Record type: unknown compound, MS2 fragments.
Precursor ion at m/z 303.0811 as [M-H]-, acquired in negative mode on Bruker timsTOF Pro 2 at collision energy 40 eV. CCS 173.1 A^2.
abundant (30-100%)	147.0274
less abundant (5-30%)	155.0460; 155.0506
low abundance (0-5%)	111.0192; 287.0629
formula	C15H16N2O3S
smiles	c1(C)ccc2sc(C(=O)N3CCOCC3C(N)=O)cc2c1
name	4-(5-methyl-1-benzothiophene-2-carbonyl)morpholine-3-carboxamide
